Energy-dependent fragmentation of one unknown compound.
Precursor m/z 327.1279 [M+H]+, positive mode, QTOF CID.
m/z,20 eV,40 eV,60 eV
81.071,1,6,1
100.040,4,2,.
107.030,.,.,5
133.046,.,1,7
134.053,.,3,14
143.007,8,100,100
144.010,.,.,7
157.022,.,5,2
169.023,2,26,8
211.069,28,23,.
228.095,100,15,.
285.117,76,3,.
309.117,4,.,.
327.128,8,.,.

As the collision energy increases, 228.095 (C12H16ClFN+) gives way to 143.007 (C7H5ClF+) as the dominant ion.
Formula	C16H20ClFN2O2
Smiles	CC(=O)NCC(=O)NCC1(c2cccc(Cl)c2F)CCCC1
